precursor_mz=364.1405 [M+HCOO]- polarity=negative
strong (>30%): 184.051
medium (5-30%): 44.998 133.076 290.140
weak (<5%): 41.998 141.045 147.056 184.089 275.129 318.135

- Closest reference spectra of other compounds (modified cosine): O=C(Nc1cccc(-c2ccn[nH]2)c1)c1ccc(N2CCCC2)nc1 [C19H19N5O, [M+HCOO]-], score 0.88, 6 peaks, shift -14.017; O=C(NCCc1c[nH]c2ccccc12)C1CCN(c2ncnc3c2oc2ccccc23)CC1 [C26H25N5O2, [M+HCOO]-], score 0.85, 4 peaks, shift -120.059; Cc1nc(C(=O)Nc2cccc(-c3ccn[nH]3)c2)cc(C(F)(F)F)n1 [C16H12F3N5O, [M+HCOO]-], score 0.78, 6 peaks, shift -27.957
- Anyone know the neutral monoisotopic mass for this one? 319.1433
- Which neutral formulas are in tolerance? C8H23F2N7S2 (-0.5 ppm), C13H17F4N5 (+0.9 ppm), C10H21N7O3S (-1.1 ppm), C18H17N5O (-3.2 ppm); 17 CHNOPSFCl formulas within 5 ppm
- Which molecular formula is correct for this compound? C18H17N5O
- Major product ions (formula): 290.140 C17H16N5-, 184.051 C10H6N3O-, 133.076 C8H9N2-
- Molecular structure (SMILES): O=C(Nc1cccc(-c2ccn[nH]2)c1)c1ncnc2c1CCCC2
- Instrument: Orbitrap ID-X
- Which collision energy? NCE 60
